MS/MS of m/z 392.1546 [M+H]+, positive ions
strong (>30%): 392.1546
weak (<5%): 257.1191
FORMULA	C18H22FN5O2S
SMILES	C1CCCN1S(=O)(=O)N1CCN(c2ncnc(-c3ccccc3)c2F)CC1
INSTRUMENT	Orbitrap ID-X
COLLISION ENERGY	20% (normalized)
